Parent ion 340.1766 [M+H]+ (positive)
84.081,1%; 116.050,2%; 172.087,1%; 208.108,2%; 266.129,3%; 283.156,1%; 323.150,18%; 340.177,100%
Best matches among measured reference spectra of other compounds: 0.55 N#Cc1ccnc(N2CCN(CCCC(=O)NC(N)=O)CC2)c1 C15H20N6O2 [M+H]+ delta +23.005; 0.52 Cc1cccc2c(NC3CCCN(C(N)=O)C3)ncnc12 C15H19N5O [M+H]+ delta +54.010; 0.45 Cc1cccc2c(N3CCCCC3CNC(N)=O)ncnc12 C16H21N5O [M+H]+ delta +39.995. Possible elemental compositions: C10H22F5N5O2 (-0.1 ppm), C18H21N5O2 (-0.6 ppm), C13H22ClN9 (+1.9 ppm), C13H21F4N5O (+3.2 ppm); 16 CHNOPSFCl formulas within 5 ppm. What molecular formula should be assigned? C18H21N5O2. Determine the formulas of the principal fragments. 323.150 C18H19N4O2+. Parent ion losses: H3N (ammonia) to 323.150. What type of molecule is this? Benzonitriles. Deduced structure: Cn1c(=O)cc(N2CCCC(N)C2)n(Cc2ccccc2C#N)c1=O. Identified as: Alogliptin. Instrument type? Orbitrap ID-X. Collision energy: 15% (normalized).
